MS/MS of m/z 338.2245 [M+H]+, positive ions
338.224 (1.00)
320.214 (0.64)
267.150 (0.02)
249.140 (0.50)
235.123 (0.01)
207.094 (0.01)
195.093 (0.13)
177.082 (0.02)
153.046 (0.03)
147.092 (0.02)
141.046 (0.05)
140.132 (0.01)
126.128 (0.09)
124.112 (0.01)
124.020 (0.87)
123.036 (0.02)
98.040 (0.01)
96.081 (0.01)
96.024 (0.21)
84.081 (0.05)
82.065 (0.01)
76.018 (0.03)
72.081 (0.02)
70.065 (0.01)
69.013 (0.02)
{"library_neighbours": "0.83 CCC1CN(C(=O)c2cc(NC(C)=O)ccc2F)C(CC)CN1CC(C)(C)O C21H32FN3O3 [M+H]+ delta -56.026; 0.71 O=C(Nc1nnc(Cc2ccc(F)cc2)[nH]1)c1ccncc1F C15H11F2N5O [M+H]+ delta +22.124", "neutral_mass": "337.2166", "candidate_formulas": "C18H28FN3O2 (+2.0 ppm), C17H33ClFNO2 (-3.4 ppm), C18H31N3OS (-4.6 ppm), C21H27N3O (+5.4 ppm), C16H36NO2PS (-9.5 ppm); 19 CHNOPSFCl formulas within 10 ppm", "formula": "C18H28FN3O2", "precursor_ion": "C18H29FN3O2+", "fragments": "320.214 C18H27FN3O+; 249.140 C14H18FN2O+; 195.093 C10H12FN2O+; 141.046 C6H6FN2O+; 126.128 C8H16N+; 124.020 C6H3FNO+; 96.024 C5H3FN+; 84.081 C5H10N+", "groups": "amide, alcohol, tertiary amine, pyridine, piperazine, aryl fluoride", "name": "1-[2,5-diethyl-4-(3-fluoropyridine-4-carbonyl)piperazin-1-yl]-2-methylpropan-2-ol", "smiles": "CCC1CN(C(=O)c2ccncc2F)C(CC)CN1CC(C)(C)O", "instrument": "Bruker timsTOF Pro 2", "collision_energy": "20/40/60 eV combined", "ccs": "179.4"}
